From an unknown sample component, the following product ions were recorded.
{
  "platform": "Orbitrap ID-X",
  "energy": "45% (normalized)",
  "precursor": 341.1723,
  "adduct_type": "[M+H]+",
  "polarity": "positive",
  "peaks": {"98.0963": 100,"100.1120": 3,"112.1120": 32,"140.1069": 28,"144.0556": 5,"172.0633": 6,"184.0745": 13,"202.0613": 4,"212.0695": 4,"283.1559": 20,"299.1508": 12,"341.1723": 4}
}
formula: C17H20N6O2
groups: amide, benzene ring, piperidine, imidazole
smiles: CC1CCCN(C(=O)Cn2c(-c3nonc3N)nc3ccccc32)C1
name: 4-{1-[2-(3-methylpiperidin-1-yl)-2-oxoethyl]-1H-benzimidazol-2-yl}-1,2,5-oxadiazol-3-amine
